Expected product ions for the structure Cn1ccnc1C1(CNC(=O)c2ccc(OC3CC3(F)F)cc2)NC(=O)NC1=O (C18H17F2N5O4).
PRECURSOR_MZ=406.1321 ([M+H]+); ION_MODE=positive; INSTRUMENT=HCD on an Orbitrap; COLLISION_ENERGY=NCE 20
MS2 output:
mz_values = [181.072,197.041,377.105,406.132]
intensity_values = [86,100,4,61]
